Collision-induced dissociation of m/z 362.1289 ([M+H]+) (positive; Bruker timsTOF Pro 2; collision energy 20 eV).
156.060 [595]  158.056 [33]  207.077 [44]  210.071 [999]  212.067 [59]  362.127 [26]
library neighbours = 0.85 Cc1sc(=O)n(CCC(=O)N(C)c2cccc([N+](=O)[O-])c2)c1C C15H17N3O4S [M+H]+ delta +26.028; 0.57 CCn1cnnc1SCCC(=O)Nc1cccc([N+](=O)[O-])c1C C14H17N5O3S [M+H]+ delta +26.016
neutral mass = 361.1209
formula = C16H19N5O3S
fragments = 210.071 C9H12N3OS+, 207.077 C10H11N2O3+, 156.060 C6H10N3S+
smiles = C=CCn1c(C)nnc1SCCC(=O)Nc1cccc([N+](=O)[O-])c1C
name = N-(2-methyl-3-nitrophenyl)-3-{[5-methyl-4-(prop-2-en-1-yl)-4H-1,2,4-triazol-3-yl]sulfanyl}propanamide
